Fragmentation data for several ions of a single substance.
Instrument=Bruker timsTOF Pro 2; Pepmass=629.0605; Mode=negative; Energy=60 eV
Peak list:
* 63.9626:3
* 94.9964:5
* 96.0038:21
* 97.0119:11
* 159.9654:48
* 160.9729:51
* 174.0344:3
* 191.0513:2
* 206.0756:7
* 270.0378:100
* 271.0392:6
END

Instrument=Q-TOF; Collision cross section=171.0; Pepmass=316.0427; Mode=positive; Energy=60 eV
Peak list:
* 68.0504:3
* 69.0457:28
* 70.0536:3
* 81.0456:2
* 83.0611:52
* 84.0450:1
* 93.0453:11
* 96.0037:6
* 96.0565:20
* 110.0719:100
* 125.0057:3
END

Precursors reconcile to 315.0339 from 629.0605 as [2M-H]-, 315.0354 from 316.0427 as [M+H]+.
Formula: C11H13N3O4S2
Fragments: from the [M+H]+ precursor, 110.0719 C5H8N3+; 96.0565 C4H6N3+; 93.0453 C5H5N2+; 83.0611 C4H7N2+; 69.0457 C3H5N2+
Smiles: Cc1sc(C(=O)O)cc1S(=O)(=O)N(C)c1cnn(C)c1
Name: 5-methyl-4-[methyl(1-methyl-1H-pyrazol-4-yl)sulfamoyl]thiophene-2-carboxylic acid
